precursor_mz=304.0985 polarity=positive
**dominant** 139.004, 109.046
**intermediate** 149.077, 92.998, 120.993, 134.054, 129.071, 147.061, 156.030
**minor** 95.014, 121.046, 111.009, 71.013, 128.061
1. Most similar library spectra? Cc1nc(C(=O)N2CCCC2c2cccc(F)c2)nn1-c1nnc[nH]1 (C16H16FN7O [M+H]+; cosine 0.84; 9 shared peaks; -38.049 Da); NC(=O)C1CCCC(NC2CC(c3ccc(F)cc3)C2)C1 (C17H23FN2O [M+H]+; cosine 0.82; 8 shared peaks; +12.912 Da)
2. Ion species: [M+H]+
3. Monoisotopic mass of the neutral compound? 303.0907
4. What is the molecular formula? C16H14FNO4
5. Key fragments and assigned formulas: 156.030 C6H6NO4+, 149.077 C10H10F+, 147.061 C10H8F+, 139.004 C6H3O4+, 134.054 C9H7F+, 121.046 C8H6F+, 109.046 C7H6F+, 92.998 C5HO2+
6. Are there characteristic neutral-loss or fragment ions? 109.046 = fluorobenzyl
7. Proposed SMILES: O=C(O)c1coc(C(=O)NCC2(c3ccccc3F)CC2)c1
8. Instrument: Bruker timsTOF Pro 2
9. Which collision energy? 40 eV
10. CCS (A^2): 168.8
